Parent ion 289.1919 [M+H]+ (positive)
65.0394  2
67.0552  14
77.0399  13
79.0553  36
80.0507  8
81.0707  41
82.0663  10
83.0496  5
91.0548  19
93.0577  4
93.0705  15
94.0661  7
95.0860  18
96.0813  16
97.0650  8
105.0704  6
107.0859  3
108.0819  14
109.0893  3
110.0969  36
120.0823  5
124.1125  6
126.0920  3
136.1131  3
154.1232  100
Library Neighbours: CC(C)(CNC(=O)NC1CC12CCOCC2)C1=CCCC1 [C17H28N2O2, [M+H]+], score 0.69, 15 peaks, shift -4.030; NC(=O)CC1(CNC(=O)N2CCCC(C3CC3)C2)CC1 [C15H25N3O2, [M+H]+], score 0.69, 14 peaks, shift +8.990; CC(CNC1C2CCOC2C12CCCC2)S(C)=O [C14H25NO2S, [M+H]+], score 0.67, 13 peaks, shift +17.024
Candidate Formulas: C17H24N2O2 (+2.9 ppm), C12H24F4N2O (+7.5 ppm), C10H21FN8O (+8.3 ppm); 11 CHNOPSFCl formulas within 10 ppm
Formula: C17H24N2O2
Groups: amide, tertiary amine, benzene ring, pyrrolidine
Smiles: c1cc(NC(=O)CN2CCC3(CCOCC3)C2)ccc1C
Instrument: Bruker timsTOF Pro 2
Collision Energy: 60 eV
Ccs: 175.9
